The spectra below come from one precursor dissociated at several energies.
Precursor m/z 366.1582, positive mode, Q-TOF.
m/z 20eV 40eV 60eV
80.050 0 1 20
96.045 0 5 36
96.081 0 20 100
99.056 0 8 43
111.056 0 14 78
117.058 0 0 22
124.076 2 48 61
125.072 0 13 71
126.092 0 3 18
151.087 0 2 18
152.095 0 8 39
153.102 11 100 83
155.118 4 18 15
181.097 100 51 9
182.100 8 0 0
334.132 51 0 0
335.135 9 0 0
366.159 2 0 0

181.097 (C9H13N2O2+) is most intense at low collision energy but is overtaken by 96.081 (C6H10N+) at high collision energy.
Adduct	[M+H]+
Fragments	334.132 C17H21ClN3O2+, 181.097 C9H13N2O2+, 155.118 C8H15N2O+, 153.102 C8H13N2O+, 151.087 C8H11N2O+, 126.092 C7H12NO+, 125.072 C6H9N2O+, 124.076 C7H10NO+
Formula	C18H24ClN3O3
Smiles	C1(=O)C2CCCN(C(=O)NCC(OC)c3ccc(Cl)cc3)C2CN1C
